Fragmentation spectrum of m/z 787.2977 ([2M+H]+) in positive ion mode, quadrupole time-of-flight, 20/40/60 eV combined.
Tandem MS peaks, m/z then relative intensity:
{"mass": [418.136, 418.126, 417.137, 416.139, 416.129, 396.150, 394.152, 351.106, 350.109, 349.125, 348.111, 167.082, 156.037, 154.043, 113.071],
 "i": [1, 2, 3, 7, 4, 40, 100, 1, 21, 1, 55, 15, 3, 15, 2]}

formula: C19H24ClN3O4
fragments: 394.152 C19H25ClN3O4+, 348.111 C17H19ClN3O3+, 167.082 C8H11N2O2+, 154.043 C8H9ClN+
rdbe: 9
smiles: CCOC(=O)N1CCC(NC(=O)C2CC(=O)N(C)C2c2cccc(Cl)c2)C1
